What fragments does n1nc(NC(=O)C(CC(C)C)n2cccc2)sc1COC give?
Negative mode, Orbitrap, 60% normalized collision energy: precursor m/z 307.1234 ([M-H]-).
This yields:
- weak: 57.9751 66.0343 [C4H4N-] 68.0010 105.0213 147.0430
- medium: 41.0140 137.0713 [C7H9N2O-]
- strong: 204.1131
